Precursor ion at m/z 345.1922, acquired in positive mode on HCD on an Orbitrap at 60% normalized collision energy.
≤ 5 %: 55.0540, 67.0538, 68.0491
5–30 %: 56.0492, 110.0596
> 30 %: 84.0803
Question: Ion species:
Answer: [M+H]+
Question: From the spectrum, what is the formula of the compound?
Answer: C18H24N4O3
Question: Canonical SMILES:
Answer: Cc1ccc(OC2CCCN(C(=O)CCc3c(C)noc3C)C2)nn1
